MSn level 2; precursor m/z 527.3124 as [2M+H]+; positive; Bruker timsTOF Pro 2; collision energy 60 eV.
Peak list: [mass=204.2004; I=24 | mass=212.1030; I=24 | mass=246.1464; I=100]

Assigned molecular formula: C15H21NO3
Structure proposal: O=C(O)C1(C(=O)N2CCCC3(CC=CCC3)C2)CC1
Name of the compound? 1-{2-azaspiro[5.5]undec-8-ene-2-carbonyl}cyclopropane-1-carboxylic acid
